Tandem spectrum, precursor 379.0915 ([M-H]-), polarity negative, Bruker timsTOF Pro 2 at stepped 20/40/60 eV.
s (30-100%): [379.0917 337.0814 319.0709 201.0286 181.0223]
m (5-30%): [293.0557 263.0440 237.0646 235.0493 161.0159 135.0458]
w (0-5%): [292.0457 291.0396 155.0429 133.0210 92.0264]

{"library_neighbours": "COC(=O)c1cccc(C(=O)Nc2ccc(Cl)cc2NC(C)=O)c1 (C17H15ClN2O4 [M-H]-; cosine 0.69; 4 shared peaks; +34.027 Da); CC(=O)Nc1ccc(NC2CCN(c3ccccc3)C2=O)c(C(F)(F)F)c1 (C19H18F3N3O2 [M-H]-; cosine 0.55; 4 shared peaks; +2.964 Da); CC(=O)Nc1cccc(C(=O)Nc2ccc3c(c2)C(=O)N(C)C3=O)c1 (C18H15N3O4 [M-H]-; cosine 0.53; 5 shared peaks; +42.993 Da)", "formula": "C18H15F3N2O4", "fragments": "337.0814 C16H12F3N2O3-; 319.0709 C16H10F3N2O2-; 293.0557 C16H9N2O4-; 201.0286 C8H4F3N2O-; 181.0223 C8H3F2N2O-", "smiles": "CC(=O)Nc1ccc(C(F)(F)F)cc1NC(=O)c1cccc2c1OCCO2"}
